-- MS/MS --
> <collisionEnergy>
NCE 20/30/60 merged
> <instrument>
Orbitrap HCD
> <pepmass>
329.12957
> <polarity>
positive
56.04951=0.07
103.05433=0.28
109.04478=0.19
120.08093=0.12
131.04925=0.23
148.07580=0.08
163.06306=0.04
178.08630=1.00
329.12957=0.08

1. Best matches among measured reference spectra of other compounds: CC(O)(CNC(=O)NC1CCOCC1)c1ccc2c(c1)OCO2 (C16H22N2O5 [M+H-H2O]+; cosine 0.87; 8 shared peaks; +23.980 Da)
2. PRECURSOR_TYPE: [M+H-H2O]+
3. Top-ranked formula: C18H19FN2O4
4. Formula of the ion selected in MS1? C18H18FN2O3+
5. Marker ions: 109.04478 = fluorobenzyl
6. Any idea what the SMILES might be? CC(O)(CNC(=O)NCc1ccc(F)cc1)c1ccc2c(c1)OCO2
